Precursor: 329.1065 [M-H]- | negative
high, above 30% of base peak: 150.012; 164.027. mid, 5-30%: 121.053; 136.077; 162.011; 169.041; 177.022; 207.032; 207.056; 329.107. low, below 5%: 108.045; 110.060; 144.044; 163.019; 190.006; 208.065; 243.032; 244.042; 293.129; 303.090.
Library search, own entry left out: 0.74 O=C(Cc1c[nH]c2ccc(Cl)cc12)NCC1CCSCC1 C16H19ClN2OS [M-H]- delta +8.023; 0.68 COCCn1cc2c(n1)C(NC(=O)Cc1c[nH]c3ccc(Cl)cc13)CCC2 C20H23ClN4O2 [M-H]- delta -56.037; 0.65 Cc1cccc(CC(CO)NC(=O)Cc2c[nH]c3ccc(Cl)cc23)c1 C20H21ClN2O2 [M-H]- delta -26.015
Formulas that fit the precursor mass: C18H19ClN2O2 (+0.8 ppm), C16H18N4O2S (-3.8 ppm), C16H23FO2S2 (+4.3 ppm), C14H12F2N8 (-4.6 ppm), C19H14N4O2 (+6.4 ppm); 64 CHNOPSFCl formulas within 10 ppm
Write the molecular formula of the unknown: C18H19ClN2O2
Major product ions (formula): 207.056 C13H7N2O-, 207.032 C10H8ClN2O-, 177.022 C9H6ClN2-, 169.041 C10H5N2O-, 164.027 C9H7ClN-, 162.011 C9H5ClN-, 150.012 C8H5ClN-, 136.077 C8H10NO-
Structure, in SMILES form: C#CC(NC(=O)Cc1c[nH]c2cccc(Cl)c12)C1CCOCC1
Instrument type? Bruker timsTOF Pro 2
CE: 40 eV
CCS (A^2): 173.7
